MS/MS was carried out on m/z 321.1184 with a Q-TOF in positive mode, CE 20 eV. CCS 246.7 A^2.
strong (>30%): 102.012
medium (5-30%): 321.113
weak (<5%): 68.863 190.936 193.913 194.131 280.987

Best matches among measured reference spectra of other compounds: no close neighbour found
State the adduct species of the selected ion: [M+H]+
Monoisotopic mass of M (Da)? 320.1107
Molecular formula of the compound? C15H17FN4OS
Ion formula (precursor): C15H18FN4OS+
Determine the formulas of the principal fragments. 102.012 C2H4N3S+
Compound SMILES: O=C(NCC1(c2ccc(F)cc2)CCCC1)Nc1nncs1
